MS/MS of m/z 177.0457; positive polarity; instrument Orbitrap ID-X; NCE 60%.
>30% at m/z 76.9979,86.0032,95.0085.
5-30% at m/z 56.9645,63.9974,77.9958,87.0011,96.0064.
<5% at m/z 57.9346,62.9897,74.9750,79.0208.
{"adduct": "[M+H-H2O]+", "neutral_mass": "194.0492", "formula": "C9H7FN2O2"}
